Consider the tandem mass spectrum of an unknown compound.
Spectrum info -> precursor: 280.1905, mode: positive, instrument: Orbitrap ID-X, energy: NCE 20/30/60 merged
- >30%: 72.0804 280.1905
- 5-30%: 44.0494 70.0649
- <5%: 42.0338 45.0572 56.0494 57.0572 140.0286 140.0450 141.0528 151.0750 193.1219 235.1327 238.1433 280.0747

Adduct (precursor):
[M+H]+
Molecular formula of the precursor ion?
C16H26NO3+
What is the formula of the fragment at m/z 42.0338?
C2H4N+
Which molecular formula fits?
C16H25NO3
Is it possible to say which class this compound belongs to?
Monoterpenoids
Write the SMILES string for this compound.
CC(=O)Oc1cc(C(C)C)c(OCCN(C)C)cc1C
Known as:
Moxisylyte
